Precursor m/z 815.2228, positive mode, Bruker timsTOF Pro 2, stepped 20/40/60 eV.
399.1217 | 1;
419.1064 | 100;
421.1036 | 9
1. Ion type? [2M+Na]+
2. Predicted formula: C18H19ClF2N4O2
